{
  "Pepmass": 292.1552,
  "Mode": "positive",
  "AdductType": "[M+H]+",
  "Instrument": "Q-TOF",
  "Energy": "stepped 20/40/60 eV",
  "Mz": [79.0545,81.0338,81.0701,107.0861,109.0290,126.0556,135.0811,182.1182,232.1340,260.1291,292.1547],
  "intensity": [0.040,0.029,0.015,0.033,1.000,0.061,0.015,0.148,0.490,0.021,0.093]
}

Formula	C16H21NO4
Smiles	COC(=O)C1CC2CCCCC2N1C(=O)c1occc1C
